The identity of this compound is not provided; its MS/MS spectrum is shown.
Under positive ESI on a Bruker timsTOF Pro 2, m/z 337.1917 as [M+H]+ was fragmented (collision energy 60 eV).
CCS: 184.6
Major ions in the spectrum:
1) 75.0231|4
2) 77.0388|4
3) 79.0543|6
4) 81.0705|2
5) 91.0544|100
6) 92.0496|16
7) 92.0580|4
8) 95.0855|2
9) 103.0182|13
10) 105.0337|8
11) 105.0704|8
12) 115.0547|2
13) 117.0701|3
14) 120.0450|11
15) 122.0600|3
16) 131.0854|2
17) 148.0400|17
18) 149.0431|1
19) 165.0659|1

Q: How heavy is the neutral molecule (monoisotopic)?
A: 336.1838
Q: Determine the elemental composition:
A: C21H24N2O2
Q: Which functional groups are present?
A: amide, benzene ring
Q: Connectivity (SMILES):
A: NC(=O)c1cccc(C(=O)NCC2(c3ccccc3)CCCCC2)c1
